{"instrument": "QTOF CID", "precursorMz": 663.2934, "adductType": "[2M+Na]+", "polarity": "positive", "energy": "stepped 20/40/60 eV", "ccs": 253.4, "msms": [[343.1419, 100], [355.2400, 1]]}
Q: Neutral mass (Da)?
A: 320.1525
Q: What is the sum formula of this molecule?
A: C20H20N2O2
Q: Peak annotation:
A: 343.1419 C20H20N2NaO2+
